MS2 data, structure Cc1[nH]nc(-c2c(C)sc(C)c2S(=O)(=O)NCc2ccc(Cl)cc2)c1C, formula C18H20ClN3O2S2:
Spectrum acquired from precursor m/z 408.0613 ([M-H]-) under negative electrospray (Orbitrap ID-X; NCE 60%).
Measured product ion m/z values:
56.9798 : 2 / 63.9617 : 7 O2S- / 64.9695 : 41 HO2S- / 147.0916 : 8 / 159.0916 : 9 / 171.0915 : 22 / 190.0556 : 25 / 203.0633 : 4 / 205.0789 : 100
